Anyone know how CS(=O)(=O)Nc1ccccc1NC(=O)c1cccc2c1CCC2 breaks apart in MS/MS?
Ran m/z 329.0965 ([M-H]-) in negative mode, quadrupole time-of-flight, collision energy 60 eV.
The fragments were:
-----
63.9622 (0.18)
78.9859 (0.52)
107.0611 (0.10)
115.0556 (0.18)
132.0338 (0.04)
133.0411 (1.00)
230.0852 (0.05)
231.0928 (0.39)
233.1081 (0.74)
249.1032 (0.07)
251.1190 (0.03)
-----
